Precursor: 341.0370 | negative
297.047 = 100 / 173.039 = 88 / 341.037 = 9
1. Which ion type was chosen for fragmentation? [M-H]-
2. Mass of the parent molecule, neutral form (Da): 342.0441
3. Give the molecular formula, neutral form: C14H15ClN2O4S
4. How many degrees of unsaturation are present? 8
5. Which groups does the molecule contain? carboxylic acid; nitrile; sulfonamide; benzene ring; piperidine; aryl chloride
6. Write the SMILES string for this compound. Cc1c(Cl)cc(S(=O)(=O)N2CCCC(C#N)C2)cc1C(=O)O
7. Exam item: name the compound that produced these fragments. 3-chloro-5-[(3-cyanopiperidin-1-yl)sulfonyl]-2-methylbenzoic acid
8. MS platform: Bruker timsTOF Pro 2
9. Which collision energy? 20 eV
10. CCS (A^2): 185.1
